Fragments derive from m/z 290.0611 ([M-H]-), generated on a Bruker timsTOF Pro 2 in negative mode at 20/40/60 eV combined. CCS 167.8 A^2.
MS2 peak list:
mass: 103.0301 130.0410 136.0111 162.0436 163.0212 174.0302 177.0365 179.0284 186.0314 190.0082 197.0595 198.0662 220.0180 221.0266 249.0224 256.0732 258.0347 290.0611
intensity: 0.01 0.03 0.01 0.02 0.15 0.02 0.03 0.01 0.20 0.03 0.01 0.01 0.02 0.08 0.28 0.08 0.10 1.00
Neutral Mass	291.0678
Precursor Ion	C13H12N3O3S-
Fragments	258.0347 C12H8N3O2S-, 249.0224 C10H7N3O3S-, 186.0314 C9H4N3O2-
Neutral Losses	CH4O (methanol) to 258.0347
Formula	C13H13N3O3S
Rdbe	9
Groups	ester; methoxy; thioether; pyridine; pyrimidine
Smiles	C=CCSc1nc2nc(C)cc(C(=O)OC)c2c(=O)[nH]1
